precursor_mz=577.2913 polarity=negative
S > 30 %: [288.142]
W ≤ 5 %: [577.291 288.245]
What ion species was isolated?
[2M-H]-
Calc. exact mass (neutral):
289.1489
Elemental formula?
C14H21F2NO3
MS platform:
Bruker timsTOF Pro 2
CE:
20 eV
Collision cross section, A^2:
238.9
